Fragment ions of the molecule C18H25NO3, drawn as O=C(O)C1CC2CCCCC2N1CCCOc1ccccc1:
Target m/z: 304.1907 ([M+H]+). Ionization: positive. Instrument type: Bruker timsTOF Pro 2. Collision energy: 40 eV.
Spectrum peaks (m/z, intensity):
81.0705[17]
88.0398[38]
107.0496[32]
109.1017[17]
114.0556[18]
138.1283[88]
182.1184[37]
258.1860[100]
